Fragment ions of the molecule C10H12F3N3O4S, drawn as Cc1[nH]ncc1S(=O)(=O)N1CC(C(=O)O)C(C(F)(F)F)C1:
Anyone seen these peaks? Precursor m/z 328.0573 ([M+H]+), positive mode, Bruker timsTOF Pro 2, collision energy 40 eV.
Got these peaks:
large: [145.0073 / 138.0532 [C5H7F3N+]]
medium: [230.0903 / 166.0482 [C6H7F3NO+] / 137.0215 [C5H4F3O+] / 97.0400 / 82.0536 [C4H6N2+] / 81.0455]
small: [184.0591 / 109.0271 [C4H4F3+] / 83.0614 [C4H7N2+]]
